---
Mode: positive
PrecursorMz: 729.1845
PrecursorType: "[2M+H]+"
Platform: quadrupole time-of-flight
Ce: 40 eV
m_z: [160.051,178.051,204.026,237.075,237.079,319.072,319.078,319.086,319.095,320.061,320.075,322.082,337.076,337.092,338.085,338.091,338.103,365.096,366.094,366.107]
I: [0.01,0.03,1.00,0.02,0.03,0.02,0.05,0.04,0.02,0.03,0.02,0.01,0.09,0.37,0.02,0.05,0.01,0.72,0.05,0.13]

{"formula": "C15H11F3N6O2", "smiles": "n1(-c2cccc(NC(=O)c3cccnc3OCC(F)(F)F)c2)cnnn1"}
